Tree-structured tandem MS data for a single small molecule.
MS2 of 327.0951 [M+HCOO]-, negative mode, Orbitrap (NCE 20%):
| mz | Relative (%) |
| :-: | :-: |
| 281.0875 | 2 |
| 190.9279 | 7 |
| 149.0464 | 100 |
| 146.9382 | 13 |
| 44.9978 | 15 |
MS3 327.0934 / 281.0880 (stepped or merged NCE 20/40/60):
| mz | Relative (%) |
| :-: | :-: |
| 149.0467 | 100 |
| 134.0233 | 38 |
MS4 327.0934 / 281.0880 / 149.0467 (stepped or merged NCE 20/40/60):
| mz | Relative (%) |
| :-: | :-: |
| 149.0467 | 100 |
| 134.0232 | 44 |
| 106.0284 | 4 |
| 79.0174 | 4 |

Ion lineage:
C12H15N4O7-, minus CH2O2 gives C11H13N4O5-, minus C5H8O4 gives C6H5N4O-
Proposed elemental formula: C11H14N4O5. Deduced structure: Cn1cnc2c(ncn2C2OC(CO)C(O)C2O)c1=O. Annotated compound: 1-Methylinosine.
